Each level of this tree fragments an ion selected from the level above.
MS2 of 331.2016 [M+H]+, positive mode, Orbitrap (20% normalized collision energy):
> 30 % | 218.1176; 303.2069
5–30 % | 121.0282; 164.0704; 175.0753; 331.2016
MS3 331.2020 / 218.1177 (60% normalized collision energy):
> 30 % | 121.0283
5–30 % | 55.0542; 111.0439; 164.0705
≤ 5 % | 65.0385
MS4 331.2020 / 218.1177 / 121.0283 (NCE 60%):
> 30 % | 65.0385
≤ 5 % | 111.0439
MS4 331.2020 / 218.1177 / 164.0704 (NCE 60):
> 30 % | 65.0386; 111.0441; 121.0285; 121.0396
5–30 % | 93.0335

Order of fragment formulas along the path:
C19H27N2O3+, minus C6H11NO gives C13H16NO2+, minus C6H11N gives C7H5O2+
C19H27N2O3+, minus C6H11NO gives C13H16NO2+, minus C4H6 gives C9H10NO2+
formula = C19H26N2O3
smiles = CC(C)CC1C(=O)NCCN1C(=O)c1ccc(OCC2CC2)cc1
